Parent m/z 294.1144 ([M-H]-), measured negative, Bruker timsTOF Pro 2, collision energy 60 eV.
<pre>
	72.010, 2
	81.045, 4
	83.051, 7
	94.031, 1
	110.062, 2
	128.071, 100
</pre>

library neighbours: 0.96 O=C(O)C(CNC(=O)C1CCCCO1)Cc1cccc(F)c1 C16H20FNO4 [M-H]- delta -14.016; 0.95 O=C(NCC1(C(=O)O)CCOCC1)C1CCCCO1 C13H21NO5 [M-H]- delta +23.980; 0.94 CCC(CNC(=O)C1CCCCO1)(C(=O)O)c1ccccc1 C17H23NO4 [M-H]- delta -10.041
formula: C15H18FNO4
fragments: 128.071 C6H10NO2-; 83.051 C5H7O-
smiles: O=C(NCC(C(=O)O)c1ccc(F)cc1)C1CCCCO1
